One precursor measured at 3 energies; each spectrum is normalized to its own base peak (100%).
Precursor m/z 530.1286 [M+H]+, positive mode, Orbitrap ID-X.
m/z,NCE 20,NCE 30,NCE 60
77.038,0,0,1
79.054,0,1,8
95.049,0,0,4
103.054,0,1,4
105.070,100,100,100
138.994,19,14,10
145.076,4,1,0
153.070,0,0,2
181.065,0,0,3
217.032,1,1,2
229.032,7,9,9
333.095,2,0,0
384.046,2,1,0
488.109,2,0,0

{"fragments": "138.994 C7H4ClO+, 105.070 C8H9+", "formula": "C29H24ClN3O3S", "smiles": "Cc1ccc(CN(Cc2ccc(-c3ccccc3S(=O)(=O)NC#N)cc2)C(=O)c2ccccc2Cl)cc1"}
